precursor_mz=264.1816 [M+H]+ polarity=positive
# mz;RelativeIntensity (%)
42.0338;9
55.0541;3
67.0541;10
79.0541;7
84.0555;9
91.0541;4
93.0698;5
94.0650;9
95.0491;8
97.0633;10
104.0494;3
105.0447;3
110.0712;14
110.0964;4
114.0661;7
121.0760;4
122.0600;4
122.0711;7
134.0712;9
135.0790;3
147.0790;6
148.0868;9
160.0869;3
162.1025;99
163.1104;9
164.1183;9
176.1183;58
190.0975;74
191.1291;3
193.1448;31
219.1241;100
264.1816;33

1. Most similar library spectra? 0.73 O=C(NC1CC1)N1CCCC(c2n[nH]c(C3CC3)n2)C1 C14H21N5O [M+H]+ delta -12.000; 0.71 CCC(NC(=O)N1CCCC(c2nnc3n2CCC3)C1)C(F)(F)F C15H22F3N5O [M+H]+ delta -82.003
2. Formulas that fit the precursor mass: C13H29NS2 (+0.7 ppm), C13H21N5O (-1.1 ppm), C12H25NO5 (+4.0 ppm)
3. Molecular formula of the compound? C13H21N5O
4. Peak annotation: 219.1241 C11H15N4O+, 193.1448 C10H17N4+, 190.0975 C10H12N3O+, 176.1183 C10H14N3+, 162.1025 C9H12N3+, 110.0712 C5H8N3+, 97.0633 C4H7N3+, 67.0541 C5H7+
5. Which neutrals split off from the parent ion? C2H7N (dimethylamine or ethylamine) to 219.1241
6. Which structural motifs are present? urea, pyrrolidine
7. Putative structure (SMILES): CCNC(=O)N1CC(c2n[nH]c(C)n2)C(C2CC2)C1
8. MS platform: Orbitrap ID-X, MSn scans merged into one pseudo-MS2
9. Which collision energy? merged NCE 20/30/40/60
